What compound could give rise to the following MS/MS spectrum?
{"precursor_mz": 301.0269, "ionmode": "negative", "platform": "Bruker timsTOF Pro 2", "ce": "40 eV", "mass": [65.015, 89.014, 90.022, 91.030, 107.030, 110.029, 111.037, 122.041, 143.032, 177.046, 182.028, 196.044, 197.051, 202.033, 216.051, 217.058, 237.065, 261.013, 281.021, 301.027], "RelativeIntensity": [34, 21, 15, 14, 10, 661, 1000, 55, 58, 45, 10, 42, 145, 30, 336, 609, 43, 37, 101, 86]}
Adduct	[M-H]-
Neutral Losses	FH (hydrogen fluoride) to 281.021
Formula	C12H9F3N2O2S
Smiles	Cc1cc(S(=O)(=O)Nc2ccncc2F)c(F)cc1F
